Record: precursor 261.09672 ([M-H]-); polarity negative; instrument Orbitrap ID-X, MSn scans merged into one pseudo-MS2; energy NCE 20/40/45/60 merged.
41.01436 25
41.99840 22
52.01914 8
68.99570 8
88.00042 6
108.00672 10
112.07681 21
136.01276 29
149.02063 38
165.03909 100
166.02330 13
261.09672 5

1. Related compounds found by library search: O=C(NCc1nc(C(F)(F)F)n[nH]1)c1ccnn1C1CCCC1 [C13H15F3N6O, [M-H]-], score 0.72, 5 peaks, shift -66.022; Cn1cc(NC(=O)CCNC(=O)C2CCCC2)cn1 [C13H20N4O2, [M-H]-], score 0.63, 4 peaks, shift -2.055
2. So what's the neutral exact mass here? 262.1041
3. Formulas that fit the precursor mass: C12H19FO3S (+0.4 ppm), C10H13F3N4O (-0.6 ppm), C12H17ClF2N2 (-3.2 ppm), C9H17F3O5 (+4.5 ppm); 10 CHNOPSFCl formulas within 5 ppm
4. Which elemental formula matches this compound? C10H13F3N4O
5. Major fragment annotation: 165.03909 C4H4F3N4-, 136.01276 C3HF3N3-, 112.07681 C6H10NO-, 68.99570 CF3-, 41.99840 CNO-
6. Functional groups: amide; trifluoromethyl
7. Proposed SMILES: O=C(NCc1nc(C(F)(F)F)n[nH]1)C1CCCC1
